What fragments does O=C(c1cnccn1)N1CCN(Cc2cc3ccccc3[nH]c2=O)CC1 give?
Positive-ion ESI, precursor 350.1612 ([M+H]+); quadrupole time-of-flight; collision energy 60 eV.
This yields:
77.039:6 103.055:22 115.055:11 128.050:13 130.066:100 156.043:2 158.060:27
Ion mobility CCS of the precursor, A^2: 188.0
